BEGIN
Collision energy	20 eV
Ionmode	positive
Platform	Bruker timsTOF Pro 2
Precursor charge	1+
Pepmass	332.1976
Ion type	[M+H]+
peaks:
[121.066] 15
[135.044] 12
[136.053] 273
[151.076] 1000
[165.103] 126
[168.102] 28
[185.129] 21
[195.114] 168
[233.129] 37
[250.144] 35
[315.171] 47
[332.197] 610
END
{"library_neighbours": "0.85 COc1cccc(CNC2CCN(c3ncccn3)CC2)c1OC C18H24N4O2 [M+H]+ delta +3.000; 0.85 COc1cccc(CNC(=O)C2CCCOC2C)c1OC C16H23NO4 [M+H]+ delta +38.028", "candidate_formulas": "C9H27FN7O3P (+1.9 ppm), C18H25N3O3 (+2.2 ppm), C12H26N7O2P (+5.3 ppm); 24 CHNOPSFCl formulas within 10 ppm", "formula": "C18H25N3O3", "fragments": "315.171 C18H23N2O3+; 250.144 C14H20NO3+; 165.103 C9H13N2O+; 151.076 C9H11O2+; 136.053 C6H6N3O+", "rdbe": "8", "smiles": "COc1cccc(CNC2CCCOC2c2cnn(C)c2)c1OC"}
